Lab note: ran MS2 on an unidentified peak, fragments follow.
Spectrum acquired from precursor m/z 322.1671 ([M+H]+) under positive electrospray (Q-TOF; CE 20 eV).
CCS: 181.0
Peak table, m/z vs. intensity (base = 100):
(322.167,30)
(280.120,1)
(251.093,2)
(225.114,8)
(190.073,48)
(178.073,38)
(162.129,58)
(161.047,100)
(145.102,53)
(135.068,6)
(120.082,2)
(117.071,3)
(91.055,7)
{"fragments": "190.073 C8H8N5O+; 178.073 C7H8N5O+; 162.129 C11H16N+; 161.047 C7H5N4O+; 145.102 C11H13+; 135.068 C6H7N4+; 117.071 C9H9+; 91.055 C7H7+", "diagnostic_ions": "91.055 = benzyl/tropylium", "formula": "C18H19N5O", "smiles": "CC1(C)C(NC(=O)Nc2nc3ccccn3n2)C1c1ccccc1"}
